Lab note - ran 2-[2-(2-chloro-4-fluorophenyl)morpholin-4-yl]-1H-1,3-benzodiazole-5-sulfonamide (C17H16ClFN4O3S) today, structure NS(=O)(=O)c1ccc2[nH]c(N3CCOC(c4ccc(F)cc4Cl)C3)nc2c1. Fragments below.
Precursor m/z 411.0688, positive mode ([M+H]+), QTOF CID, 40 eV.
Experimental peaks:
132.068 2
143.007 3
158.072 4 C9H8N3+
159.080 21
198.033 3 C7H8N3O2S+
212.036 3
239.061 100
331.067 11
366.035 3
367.044 4 C15H13ClFN4O2S+
393.058 4 C17H15ClFN4O2S+
411.070 18 C17H17ClFN4O3S+
CCS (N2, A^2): 199.5
